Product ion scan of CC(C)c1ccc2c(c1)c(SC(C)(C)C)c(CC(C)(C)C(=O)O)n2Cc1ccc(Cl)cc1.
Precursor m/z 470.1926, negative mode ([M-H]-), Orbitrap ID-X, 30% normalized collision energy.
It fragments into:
strong (>30%): 395.1101 258.1312 [C16H20NS-] 470.1909 [C27H33ClNO2S-]
medium (5-30%): 380.0866 [C22H19ClNOS-] 452.1803 [C27H31ClNOS-] 89.0428 [C4H9S-] 369.1307 368.1228 84.0088 244.1156 [C15H18NS-] 289.1129 [C16H19NO2S-] 385.0820
